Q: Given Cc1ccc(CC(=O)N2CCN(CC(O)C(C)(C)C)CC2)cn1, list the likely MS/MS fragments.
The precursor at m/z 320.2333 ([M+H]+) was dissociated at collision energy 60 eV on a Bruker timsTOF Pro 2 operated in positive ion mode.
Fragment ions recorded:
134.061 = 999 (C8H8NO+)
106.066 = 940 (C7H8N+)
107.073 = 507 (C7H9N+)
77.039 = 184 (C6H5+)
79.055 = 152 (C6H7+)
99.093 = 120 (C5H11N2+)
Collision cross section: 179.2
